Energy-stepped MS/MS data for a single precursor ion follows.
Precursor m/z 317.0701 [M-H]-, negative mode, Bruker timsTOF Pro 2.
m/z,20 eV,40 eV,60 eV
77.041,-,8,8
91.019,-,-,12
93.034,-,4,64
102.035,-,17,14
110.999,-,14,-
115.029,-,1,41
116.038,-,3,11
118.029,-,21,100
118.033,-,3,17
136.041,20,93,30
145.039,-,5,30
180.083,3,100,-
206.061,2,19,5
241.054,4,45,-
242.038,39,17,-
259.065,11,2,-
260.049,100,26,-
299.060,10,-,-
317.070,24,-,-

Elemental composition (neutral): C16H15ClN2O3. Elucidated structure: O=C(N)c1ccccc1OCC(=O)NCc1cccc(Cl)c1.
